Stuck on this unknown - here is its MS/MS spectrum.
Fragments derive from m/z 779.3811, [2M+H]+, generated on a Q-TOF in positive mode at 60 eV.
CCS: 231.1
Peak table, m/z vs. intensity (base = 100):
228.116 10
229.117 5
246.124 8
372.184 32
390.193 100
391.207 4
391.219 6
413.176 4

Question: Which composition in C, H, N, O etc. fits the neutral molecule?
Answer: C22H23N5O2
Question: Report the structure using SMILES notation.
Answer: Cc1nc(C(=O)Nc2ccc3c(c2)CCC(=O)N3)nn1-c1ccccc1C(C)C
